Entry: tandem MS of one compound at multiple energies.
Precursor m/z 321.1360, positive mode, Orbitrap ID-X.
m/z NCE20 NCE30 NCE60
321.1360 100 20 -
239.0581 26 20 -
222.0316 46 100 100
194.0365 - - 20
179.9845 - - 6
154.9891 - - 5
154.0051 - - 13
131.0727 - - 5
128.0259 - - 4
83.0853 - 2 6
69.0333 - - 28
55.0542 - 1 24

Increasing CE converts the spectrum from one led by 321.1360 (C17H22ClN2O2+) to one led by 222.0316 (C11H9ClNO2+).
1. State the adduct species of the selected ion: [M+H]+
2. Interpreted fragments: 239.0581 C11H12ClN2O2+; 222.0316 C11H9ClNO2+; 194.0365 C10H9ClNO+; 154.0051 C7H5ClNO+; 69.0333 C4H5O+; 55.0542 C4H7+
3. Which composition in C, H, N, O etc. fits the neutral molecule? C17H21ClN2O2
4. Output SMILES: O=C(NC1CCCCC1)c1cc(NC(=O)C2CC2)ccc1Cl
